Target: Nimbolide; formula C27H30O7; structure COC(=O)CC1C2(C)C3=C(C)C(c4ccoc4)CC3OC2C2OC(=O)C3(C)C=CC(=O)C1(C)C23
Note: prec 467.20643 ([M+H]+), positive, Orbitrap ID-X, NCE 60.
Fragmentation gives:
intense, 30-100%: 55.01799 [C3H3O+],91.05445 [C7H7+],119.08571 [C9H11+],123.08066 [C8H11O+],135.08076 [C9H11O+],147.08105 [C10H11O+],159.08107 [C11H11O+],173.09637 [C12H13O+],183.08145 [C13H11O+],197.09738 [C14H13O+],211.07646 [C14H11O2+],239.10771 [C16H15O2+]. moderate, 5-30%: 107.08576 [C8H11+],121.06554 [C8H9O+],129.07011 [C10H9+],145.06494 [C10H9O+],225.09193 [C15H13O2+],226.10040 [C15H14O2+].
